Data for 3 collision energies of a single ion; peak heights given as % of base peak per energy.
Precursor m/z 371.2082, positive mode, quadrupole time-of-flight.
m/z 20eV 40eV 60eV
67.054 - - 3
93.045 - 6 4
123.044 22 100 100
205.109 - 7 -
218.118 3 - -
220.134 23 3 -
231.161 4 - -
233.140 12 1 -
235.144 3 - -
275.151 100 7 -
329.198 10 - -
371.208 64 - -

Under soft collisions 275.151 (C14H19N4O2+) leads; under hard collisions 123.044 (C7H7O2+) leads.
{"adduct": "[M+H]+", "fragments": "275.151 C14H19N4O2+; 233.140 C12H17N4O+; 220.134 C13H18NO2+; 123.044 C7H7O2+", "formula": "C20H26N4O3", "smiles": "CC(=O)N(Cc1cncnc1)C1CCCN(C(=O)c2oc(C)cc2C)CC1"}
